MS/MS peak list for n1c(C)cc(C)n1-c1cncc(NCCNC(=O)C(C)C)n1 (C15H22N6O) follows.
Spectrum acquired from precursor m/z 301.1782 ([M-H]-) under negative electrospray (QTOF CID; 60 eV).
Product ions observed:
strong (>30%): 95.0618
medium (5-30%): 92.0252 188.0934
weak (<5%): 65.0154 188.0986
CCS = 176.4
